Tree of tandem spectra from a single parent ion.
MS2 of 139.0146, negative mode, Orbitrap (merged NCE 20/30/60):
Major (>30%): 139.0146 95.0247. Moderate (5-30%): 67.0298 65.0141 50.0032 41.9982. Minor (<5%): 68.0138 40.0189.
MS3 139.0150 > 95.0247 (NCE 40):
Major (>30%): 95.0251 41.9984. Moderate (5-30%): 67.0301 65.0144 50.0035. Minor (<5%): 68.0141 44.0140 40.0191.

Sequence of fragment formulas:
C5H3N2O3- -(CO2)-> C4H3N2O-
Adduct	[M-H]-
Formula	C5H4N2O3
Class	Pyrazines
Smiles	O=C(O)c1c[nH]c(=O)cn1
